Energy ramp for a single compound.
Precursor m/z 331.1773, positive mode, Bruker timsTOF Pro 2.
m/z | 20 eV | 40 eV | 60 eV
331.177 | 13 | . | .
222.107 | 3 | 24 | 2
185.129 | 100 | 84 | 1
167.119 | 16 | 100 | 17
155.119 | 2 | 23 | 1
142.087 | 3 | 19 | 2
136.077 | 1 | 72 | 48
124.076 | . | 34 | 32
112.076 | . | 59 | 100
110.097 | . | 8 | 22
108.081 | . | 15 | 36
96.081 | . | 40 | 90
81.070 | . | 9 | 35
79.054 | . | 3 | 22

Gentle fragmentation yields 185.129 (C9H17N2O2+) as the main ion, while stronger fragmentation makes 112.076 (C6H10NO+) the main ion.
ADDUCT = [M+H]+
FORMULA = C17H22N4O3
NAME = 2-{3-hydroxy-1-[(3-phenyl-1,2,4-oxadiazol-5-yl)methyl]piperidin-3-yl}-N-methylacetamide
SMILES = CNC(=O)CC1(O)CCCN(Cc2nc(-c3ccccc3)no2)C1
